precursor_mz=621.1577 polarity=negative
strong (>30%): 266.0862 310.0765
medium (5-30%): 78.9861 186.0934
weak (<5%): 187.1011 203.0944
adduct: [2M-H]-
formula: C14H17NO5S
fragments: 310.0765 C14H16NO5S-; 266.0862 C13H16NO3S-; 78.9861 CH3O2S-
smiles: CCC1(C(=O)Nc2cc(C(=O)O)cc(S(C)(=O)=O)c2)CC1
instrument: Bruker timsTOF Pro 2
collision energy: stepped 20/40/60 eV
ccs: 253.6
